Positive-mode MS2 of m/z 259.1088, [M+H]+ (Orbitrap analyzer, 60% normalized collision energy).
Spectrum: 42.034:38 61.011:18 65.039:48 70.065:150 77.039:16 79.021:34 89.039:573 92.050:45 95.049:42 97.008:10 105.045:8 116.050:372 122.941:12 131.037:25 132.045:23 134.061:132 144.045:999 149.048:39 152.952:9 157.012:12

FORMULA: C14H14N2O3
SMILES: O=C(NC1(C(=O)O)CCC1)c1cc2ccccc2[nH]1
